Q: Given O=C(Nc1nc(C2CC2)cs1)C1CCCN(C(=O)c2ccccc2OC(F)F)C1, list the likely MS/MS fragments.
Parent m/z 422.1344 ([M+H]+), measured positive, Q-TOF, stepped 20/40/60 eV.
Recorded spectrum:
minor: 254.099 [C13H14F2NO2+] / 234.097 / 243.059 / 402.129 [C20H21FN3O3S+] / 354.128 / 94.066 [C6H8N+] / 114.072 / 113.017 / 112.076 [C6H10NO+]
intermediate: 123.025 / 141.049 [C6H9N2S+] / 95.030 / 282.095 / 235.091 / 153.048 [C7H9N2S+] / 121.029 / 262.093
dominant: 171.026 / 422.135 [C20H22F2N3O3S+]
